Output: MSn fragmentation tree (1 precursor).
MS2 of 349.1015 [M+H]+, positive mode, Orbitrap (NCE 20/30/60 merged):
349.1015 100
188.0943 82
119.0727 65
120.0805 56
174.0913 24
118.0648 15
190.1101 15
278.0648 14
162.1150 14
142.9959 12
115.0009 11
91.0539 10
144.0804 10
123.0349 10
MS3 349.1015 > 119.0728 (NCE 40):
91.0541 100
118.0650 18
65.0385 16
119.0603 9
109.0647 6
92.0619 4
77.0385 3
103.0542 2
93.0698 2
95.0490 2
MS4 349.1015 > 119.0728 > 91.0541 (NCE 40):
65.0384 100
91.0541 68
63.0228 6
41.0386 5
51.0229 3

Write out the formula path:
C17H18FN2O3S+ -(C9H9FNO3S)-> C8H9N+ -(CH2N)-> C7H7+
FORMULA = C17H17FN2O3S
SMILES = Cc1ccc(N2CCC(NS(=O)(=O)c3cccc(F)c3)C2=O)cc1
NAME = 3-FLUORO-N-[1-(4-METHYLPHENYL)-2-OXOPYRROLIDIN-3-YL]BENZENE-1-SULFONAMIDE
